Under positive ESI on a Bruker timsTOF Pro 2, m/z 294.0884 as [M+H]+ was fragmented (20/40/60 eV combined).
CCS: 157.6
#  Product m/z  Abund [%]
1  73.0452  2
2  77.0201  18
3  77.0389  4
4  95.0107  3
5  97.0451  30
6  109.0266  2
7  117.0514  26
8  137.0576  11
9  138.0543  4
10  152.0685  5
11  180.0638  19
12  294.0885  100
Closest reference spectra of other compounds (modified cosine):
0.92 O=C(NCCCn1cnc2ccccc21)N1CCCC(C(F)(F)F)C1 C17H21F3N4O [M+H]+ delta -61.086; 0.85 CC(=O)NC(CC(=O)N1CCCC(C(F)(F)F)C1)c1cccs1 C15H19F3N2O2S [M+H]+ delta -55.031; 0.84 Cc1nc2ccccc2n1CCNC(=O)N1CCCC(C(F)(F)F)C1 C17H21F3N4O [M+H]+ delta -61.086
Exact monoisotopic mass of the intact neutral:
293.0810
Chemical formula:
C11H14F3N3OS
Enter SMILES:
C1CCN(C(=O)c2snnc2CC)CC1C(F)(F)F
